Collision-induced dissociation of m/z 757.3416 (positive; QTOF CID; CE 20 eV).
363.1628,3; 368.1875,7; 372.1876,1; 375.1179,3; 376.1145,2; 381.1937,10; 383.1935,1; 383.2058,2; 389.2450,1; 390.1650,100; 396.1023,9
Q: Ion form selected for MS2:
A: [2M+Na]+
Q: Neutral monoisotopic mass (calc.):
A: 367.1757
Q: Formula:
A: C18H21N7O2
